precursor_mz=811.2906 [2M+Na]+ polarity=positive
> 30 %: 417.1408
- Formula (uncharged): C20H21F3N2O3
- Determine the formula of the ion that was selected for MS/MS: C40H42F6N4NaO6+
- Ring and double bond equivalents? 10
- MS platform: Bruker timsTOF Pro 2
- Which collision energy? 40 eV
- CCS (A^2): 271.1
